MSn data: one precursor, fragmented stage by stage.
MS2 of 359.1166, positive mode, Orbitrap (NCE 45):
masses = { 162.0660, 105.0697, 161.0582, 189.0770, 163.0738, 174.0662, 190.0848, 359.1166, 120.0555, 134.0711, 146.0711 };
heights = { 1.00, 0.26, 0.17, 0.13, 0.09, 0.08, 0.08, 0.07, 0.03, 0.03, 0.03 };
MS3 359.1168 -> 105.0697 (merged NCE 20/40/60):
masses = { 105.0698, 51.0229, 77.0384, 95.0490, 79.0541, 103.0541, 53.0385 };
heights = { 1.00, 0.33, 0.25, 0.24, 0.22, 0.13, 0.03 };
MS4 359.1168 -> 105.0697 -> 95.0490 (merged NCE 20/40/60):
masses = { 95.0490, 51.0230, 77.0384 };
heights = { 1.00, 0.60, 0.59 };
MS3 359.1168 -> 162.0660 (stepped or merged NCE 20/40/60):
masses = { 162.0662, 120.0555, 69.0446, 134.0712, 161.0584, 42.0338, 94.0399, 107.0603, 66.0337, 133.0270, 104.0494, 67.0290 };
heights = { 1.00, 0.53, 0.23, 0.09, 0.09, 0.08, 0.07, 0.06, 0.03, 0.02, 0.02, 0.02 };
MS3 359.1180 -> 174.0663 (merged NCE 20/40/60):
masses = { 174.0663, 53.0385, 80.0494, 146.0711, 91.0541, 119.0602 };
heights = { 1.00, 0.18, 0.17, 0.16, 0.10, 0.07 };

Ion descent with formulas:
C17H19N4O3S+ -(C9H10N4O3S)-> C8H9+
C17H19N4O3S+ -(C9H11NO2S)-> C8H8N3O+
C17H19N4O3S+ -(C8H11NO2S)-> C9H8N3O+
Precursor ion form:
[M+H]+
From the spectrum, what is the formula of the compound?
C17H18N4O3S
Can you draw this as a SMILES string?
CCc1ccccc1S(=O)(=O)N1CCc2nc3cc[nH]n3c(=O)c2C1
